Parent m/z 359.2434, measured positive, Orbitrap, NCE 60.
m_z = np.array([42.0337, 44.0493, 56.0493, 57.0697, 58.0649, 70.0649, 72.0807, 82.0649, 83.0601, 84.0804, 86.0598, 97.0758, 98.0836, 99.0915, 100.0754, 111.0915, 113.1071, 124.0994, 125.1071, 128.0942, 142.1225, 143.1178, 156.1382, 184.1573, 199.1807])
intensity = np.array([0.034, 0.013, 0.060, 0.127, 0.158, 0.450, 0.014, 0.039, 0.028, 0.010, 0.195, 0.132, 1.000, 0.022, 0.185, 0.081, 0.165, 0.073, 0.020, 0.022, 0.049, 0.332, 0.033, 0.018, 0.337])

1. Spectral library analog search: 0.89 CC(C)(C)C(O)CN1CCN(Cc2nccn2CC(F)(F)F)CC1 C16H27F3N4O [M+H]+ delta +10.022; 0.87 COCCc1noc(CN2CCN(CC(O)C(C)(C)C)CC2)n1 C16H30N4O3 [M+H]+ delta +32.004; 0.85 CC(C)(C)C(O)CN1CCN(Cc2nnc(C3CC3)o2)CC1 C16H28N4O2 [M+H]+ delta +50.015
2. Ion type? [M+H]+
3. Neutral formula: C20H30N4O2
4. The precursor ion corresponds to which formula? C20H31N4O2+
5. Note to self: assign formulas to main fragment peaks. 199.1807 C11H23N2O+, 143.1178 C7H15N2O+, 113.1071 C6H13N2+, 100.0754 C5H10NO+, 98.0836 C5H10N2+, 86.0598 C4H8NO+, 70.0649 C4H8N+, 58.0649 C3H8N+
6. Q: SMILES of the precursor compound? Cc1ccc(-c2noc(CN3CCN(CC(O)C(C)(C)C)CC3)n2)cc1
